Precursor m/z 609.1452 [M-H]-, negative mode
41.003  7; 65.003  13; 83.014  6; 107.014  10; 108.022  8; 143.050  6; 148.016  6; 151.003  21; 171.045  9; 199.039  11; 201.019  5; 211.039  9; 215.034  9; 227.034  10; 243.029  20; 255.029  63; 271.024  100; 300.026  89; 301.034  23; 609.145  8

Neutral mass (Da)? 610.1534. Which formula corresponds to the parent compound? C27H30O16. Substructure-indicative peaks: 151.003 = flavonoid A-ring RDA ion (1,3A-). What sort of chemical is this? Phenylpropanoids and polyketides > Flavonoids > Flavonoid glycosides. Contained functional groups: phenol; alcohol; glycoside; benzene ring. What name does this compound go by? RUTIN. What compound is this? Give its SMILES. CC1OC(OCC2OC(Oc3c(-c4ccc(O)c(O)c4)oc4cc(O)cc(O)c4c3=O)C(O)C(O)C2O)C(O)C(O)C1O. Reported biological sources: Hypericum perforatum, Styphnolobium japonicum and 668 more. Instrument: Orbitrap ID-X, MSn scans merged into one pseudo-MS2. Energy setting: NCE 20/40/45/60 merged.
